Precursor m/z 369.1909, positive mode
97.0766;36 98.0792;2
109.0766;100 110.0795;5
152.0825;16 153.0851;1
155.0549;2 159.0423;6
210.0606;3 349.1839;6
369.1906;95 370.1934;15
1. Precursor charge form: [M+H]+
2. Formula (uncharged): C18H23F3N4O
3. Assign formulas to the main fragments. 159.0423 C8H6F3+; 152.0825 C7H10N3O+; 97.0766 C5H9N2+
4. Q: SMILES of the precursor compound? Cc1c(CNC(=O)NC(c2ccc(C(F)(F)F)cc2)C(C)C)cnn1C
5. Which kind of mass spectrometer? Bruker timsTOF Pro 2
6. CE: 20/40/60 eV combined
7. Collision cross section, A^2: 179.1
